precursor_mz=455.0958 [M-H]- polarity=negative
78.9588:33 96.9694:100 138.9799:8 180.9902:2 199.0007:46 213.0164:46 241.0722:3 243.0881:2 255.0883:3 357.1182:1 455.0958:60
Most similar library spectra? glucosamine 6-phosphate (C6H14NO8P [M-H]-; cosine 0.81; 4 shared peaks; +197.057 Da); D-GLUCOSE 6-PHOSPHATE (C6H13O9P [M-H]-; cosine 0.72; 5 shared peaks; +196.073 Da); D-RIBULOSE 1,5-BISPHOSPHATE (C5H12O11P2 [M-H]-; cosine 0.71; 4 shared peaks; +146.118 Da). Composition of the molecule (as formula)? C17H21N4O9P. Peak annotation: 213.0164 C5H10O7P-, 199.0007 C4H8O7P-, 138.9799 C2H4O5P-, 96.9694 H2O4P-, 78.9588 O3P-. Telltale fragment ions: 96.9694 = dihydrogen phosphate, 78.9588 = metaphosphate. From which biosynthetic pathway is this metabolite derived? Alkaloids > Pseudoalkaloids > pteridine alkaloids. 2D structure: Cc1cc2nc3c(=O)[nH]c(=O)nc-3n(CC(O)C(O)C(O)COP(=O)(O)O)c2cc1C. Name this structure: flavin mononucleotide. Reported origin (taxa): Homo sapiens. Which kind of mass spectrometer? Orbitrap ID-X. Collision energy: 20% (normalized).
